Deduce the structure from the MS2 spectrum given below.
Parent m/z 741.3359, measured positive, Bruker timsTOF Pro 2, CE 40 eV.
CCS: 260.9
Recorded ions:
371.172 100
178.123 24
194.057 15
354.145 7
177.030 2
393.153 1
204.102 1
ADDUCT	[2M+H]+
FORMULA	C19H22N4O4
GROUPS	amide; methoxy; urea; benzene ring; pyridine; morpholine
SMILES	COc1ncc(NC(=O)N2CCOCC2Cc2ccccc2)cc1C(N)=O
